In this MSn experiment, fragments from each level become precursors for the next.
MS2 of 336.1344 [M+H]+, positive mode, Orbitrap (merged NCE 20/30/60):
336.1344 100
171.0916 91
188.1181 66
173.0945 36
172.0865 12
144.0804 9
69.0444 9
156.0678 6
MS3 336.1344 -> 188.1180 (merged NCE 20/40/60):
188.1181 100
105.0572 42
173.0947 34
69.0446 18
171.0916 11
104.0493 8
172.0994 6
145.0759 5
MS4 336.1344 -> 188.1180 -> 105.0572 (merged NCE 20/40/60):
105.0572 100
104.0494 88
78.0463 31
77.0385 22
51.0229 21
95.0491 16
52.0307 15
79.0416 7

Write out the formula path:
C19H18N3O3+ -(C8H4O3)-> C11H14N3+ -(C4H7N2)-> C7H7N+
FORMULA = C19H17N3O3
NAME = N-[1-(4-Imidazol-1-yl-phenyl)-ethyl]-phthalamic acid
SMILES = CC(NC(=O)c1ccccc1C(=O)O)c1ccc(-n2ccnc2)cc1
